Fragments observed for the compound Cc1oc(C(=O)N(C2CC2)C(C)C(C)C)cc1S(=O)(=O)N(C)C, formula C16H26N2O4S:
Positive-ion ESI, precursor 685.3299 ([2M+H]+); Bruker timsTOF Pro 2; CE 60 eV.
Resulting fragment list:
164.072	2.3
216.033	100.0
228.031	8.4
273.088	8.3
273.094	2.4
Collision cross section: 249.0
